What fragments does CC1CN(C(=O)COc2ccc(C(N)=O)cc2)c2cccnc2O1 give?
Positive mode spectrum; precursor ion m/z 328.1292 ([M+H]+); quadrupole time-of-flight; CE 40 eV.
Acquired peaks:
95.037 312 C5H5NO+
103.019 260 C7H3O+
121.040 800 C6H5N2O+
135.092 248 C8H11N2+
148.063 195 C8H8N2O+
150.080 302 C8H10N2O+
151.087 206 C8H11N2O+
163.087 999 C9H11N2O+
